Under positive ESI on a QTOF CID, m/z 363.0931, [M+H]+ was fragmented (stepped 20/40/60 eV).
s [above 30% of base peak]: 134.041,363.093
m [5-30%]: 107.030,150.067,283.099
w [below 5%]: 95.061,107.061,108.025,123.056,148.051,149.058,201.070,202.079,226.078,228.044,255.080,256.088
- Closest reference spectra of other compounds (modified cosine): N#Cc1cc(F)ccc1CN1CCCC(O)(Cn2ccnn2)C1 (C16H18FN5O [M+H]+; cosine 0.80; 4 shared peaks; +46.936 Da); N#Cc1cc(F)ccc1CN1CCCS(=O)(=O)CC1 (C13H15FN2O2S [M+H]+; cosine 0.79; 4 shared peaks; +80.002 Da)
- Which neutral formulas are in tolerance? C16H15FN4O3S (+2.6 ppm), C12H14F3N6O2P (-2.7 ppm), C18H16ClFN2O3 (+6.8 ppm); 132 CHNOPSFCl formulas within 10 ppm
- Empirical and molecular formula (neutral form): C16H15FN4O3S
- Formula, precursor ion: C16H16FN4O3S+
- Write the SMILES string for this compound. c1(=O)c2c(ncn1Cc1cc(F)ccc1C#N)CN(S(C)(=O)=O)CC2
